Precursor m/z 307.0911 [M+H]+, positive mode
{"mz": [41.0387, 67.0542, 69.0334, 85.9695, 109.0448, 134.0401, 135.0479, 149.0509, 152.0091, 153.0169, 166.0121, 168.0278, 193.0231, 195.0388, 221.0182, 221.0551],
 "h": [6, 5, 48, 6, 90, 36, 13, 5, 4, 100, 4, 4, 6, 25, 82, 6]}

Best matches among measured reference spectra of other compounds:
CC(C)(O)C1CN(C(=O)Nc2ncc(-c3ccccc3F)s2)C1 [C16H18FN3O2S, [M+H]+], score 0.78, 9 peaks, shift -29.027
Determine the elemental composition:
C15H15FN2O2S
Do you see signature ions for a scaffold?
109.0448 = fluorobenzyl
Substructures:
amide; benzene ring; thiazole; aryl fluoride
Give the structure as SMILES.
CC1OCCC1C(=O)Nc1ncc(-c2ccc(F)cc2)s1
Which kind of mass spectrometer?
Orbitrap ID-X
CE:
60% (normalized)
